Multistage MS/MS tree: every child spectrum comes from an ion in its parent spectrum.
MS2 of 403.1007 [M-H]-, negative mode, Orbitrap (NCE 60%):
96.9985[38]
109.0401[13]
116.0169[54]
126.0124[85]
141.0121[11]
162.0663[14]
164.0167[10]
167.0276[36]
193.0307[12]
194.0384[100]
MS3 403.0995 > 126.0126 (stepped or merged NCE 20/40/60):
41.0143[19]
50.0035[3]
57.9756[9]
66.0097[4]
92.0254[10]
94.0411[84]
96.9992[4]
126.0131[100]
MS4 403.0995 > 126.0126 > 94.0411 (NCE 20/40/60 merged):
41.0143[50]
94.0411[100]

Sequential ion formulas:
C19H20ClN4O2S- -(C15H16ClNO2)-> C4H4N3S- -(S)-> C4H4N3-
1. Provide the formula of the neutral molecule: C19H21ClN4O2S
2. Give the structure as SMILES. O=C(CCCSc1ccc(NC(=O)C2CC2)nn1)NCc1ccccc1Cl
